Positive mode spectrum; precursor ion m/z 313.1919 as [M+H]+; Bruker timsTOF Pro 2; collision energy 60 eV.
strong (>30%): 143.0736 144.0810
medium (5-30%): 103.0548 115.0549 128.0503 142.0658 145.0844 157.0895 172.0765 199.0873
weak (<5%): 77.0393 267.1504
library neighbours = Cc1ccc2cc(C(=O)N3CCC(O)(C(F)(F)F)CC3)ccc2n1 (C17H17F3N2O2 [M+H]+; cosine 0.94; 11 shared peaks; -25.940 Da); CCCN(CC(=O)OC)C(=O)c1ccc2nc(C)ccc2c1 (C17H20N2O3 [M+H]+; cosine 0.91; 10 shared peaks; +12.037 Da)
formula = C19H24N2O2
smiles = CCCC1(O)CCN(C(=O)c2ccc3nc(C)ccc3c2)CC1
